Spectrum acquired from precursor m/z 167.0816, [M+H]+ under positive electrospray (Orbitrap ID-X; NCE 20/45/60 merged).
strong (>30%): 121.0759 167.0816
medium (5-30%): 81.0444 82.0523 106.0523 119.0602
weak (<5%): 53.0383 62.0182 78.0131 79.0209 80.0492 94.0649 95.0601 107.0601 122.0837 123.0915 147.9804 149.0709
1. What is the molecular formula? C8H10N2O2
2. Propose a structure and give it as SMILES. O=C(O)C1CCn2ccnc2C1
